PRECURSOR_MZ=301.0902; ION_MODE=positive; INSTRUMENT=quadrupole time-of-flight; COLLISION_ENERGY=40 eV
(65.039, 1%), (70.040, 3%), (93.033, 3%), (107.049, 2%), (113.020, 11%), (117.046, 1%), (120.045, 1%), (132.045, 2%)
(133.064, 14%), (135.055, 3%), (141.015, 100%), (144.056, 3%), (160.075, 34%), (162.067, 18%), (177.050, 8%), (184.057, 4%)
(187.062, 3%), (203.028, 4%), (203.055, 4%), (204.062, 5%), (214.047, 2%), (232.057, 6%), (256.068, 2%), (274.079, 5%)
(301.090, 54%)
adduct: [M+H]+
formula: C15H10F2N4O
name: 3,5-difluoro-N-[3-(4H-1,2,4-triazol-4-yl)phenyl]benzamide
smiles: O=C(Nc1cccc(-n2cnnc2)c1)c1cc(F)cc(F)c1
